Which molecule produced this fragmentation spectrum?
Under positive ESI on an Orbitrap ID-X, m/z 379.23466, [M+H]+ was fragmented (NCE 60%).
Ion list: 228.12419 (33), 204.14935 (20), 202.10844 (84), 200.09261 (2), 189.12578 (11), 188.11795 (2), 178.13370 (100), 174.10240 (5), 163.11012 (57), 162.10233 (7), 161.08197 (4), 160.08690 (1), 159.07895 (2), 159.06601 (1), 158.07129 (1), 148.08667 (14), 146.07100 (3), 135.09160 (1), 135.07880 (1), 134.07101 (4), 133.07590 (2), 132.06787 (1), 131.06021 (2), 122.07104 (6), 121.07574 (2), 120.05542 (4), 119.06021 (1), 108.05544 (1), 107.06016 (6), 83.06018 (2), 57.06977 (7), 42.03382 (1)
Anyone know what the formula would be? C20H26N8
Canonical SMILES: Cc1ccn(-c2ccc(N3CCN(c4ccc(C(C)(C)C)nn4)CC3)nn2)n1
Which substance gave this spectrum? 3-[4-(6-tert-butylpyridazin-3-yl)piperazin-1-yl]-6-(3-methyl-1H-pyrazol-1-yl)pyridazine
